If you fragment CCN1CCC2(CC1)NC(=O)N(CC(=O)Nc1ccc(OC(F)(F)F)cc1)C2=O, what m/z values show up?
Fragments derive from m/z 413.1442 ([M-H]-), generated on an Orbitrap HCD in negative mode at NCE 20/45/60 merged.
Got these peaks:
intense [> 30 %]: [41.9980 [CNO-], 176.0319, 196.1081, 210.1237, 231.0376, 413.1440 [C18H20F3N4O4-]]
moderate [5–30 %]: [84.9901 [CF3O-], 136.0396, 193.0971, 233.0535, 370.1368 [C17H19F3N3O3-]]
faint [≤ 5 %]: [259.0328]
